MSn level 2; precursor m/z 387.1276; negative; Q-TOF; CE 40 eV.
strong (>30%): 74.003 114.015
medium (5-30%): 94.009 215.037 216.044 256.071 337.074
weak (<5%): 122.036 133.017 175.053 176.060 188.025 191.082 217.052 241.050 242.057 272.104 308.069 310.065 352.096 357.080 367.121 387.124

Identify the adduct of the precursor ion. [M-H]-. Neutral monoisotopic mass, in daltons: 388.1347. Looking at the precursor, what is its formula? C19H17F2N4O3-. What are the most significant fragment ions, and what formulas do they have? 337.074 C17H10FN4O3-; 256.071 C13H10N3O3-; 114.015 C5H2F2N-; 94.009 C5HFN-; 74.003 C5N-. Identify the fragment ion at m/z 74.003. C5N-. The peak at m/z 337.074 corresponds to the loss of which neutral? C2H7F. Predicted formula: C19H18F2N4O3. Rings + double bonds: 12. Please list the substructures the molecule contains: amide; methoxy; benzene ring; pyridine; pyrazole; aryl fluoride. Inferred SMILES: COc1ccc(Cn2ncc(C)c2NC(=O)c2ncc(F)cc2F)cc1OC.
